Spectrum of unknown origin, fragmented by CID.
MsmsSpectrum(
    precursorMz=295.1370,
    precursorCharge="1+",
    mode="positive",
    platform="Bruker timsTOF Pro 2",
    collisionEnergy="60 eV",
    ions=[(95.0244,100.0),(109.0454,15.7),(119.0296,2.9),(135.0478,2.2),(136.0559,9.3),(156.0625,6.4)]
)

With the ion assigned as [M+H]+, the free molecule has mass 295.1370 - 1.0073 = 294.1297.
formula_candidates=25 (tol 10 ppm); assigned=C14H16F2N4O; error=+1.7 ppm; rdbe=8
Fragment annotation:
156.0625 C8H8F2N+, loss of C6H9N3O
136.0559 C8H7FN+, loss of C6H10FN3O
109.0454 C7H6F+, loss of C7H11FN4O; fluorobenzyl
95.0244 C4H3N2O+, loss of C10H14F2N2
Pretty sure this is c1ccc(F)c(C(CNC(=O)c2cc[nH]n2)N(C)C)c1F - formula checks out as C14H16F2N4O.
